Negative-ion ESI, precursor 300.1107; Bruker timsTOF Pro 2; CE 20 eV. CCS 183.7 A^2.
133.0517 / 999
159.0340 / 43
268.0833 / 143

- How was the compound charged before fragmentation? [M-H]-
- Formula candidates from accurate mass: C14H15N5O3 (+1.6 ppm), C11H22ClF2N3S (-3.7 ppm), C12H20N3O4P (-3.9 ppm); 33 CHNOPSFCl formulas within 10 ppm
- Write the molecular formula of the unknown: C14H15N5O3
- Any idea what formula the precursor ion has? C14H14N5O3-
- Interpreted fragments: 268.0833 C13H10N5O2-, 133.0517 C6H5N4-
- Losses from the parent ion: CH4O (methanol) to 268.0833
- Output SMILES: COCC(NC(=O)Nc1nnc2ccccn12)c1ccco1
